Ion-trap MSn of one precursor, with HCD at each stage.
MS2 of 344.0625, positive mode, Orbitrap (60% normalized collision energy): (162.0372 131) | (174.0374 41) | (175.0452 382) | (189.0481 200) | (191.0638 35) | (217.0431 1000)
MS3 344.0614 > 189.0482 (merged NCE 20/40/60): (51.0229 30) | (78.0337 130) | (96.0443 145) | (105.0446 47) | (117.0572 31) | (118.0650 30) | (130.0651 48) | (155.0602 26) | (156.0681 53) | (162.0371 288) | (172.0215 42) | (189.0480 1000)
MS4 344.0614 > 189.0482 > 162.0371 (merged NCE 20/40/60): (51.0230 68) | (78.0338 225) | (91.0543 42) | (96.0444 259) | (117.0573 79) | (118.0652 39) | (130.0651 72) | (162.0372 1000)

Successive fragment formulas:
C17H15ClN3OS+ -(C7H6ClNO)-> C10H9N2S+ -(CHN)-> C9H8NS+
{"adduct": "[M+H]+", "formula": "C17H14ClN3OS", "smiles": "O=C(NCc1ccnc(-c2cccs2)c1)Nc1ccccc1Cl"}
